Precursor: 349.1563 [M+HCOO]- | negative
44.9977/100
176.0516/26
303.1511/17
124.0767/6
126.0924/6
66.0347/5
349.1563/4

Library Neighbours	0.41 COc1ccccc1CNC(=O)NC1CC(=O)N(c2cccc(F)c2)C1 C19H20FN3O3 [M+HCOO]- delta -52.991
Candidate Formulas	C12H22ClFN6 (+0.8 ppm), C17H21FN2O2 (-2.0 ppm), C9H23ClF2N6O (-2.9 ppm), C12H24N4O3S (+3.9 ppm); 13 CHNOPSFCl formulas within 5 ppm
Formula	C17H21FN2O2
Fragments	303.1511 C17H20FN2O2-; 176.0516 C10H7FNO-; 126.0924 C7H12NO-; 124.0767 C7H10NO-; 66.0347 C4H4N-
Neutral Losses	CH2O2 (formic acid from the adduct) to 303.1511
Smiles	O=C(NC1CC1c1cccc(F)c1)N1C2CCC1C(CO)C2
Instrument	Orbitrap ID-X, MSn scans merged into one pseudo-MS2
Collision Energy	NCE 15/20/40/60 merged
